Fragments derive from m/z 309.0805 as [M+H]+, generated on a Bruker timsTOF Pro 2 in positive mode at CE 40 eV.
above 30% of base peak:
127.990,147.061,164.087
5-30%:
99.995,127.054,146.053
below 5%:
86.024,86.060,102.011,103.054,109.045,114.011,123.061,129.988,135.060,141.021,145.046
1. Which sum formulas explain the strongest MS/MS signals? 164.087 C10H11FN+, 147.061 C10H8F+, 127.990 C5H3ClNO+, 127.054 C10H7+, 99.995 C4H3ClN+
2. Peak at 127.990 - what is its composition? C5H3ClNO+
3. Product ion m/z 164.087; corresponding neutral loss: C5H4ClNO2
4. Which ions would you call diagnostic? 109.045 = fluorobenzyl
5. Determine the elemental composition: C15H14ClFN2O2
6. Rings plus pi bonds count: 9
7. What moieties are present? amide, alcohol, benzene ring, pyrrolidine, aryl fluoride, aryl chloride
8. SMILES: O=C(c1cc(Cl)c[nH]1)N1CC(O)CC1c1cccc(F)c1
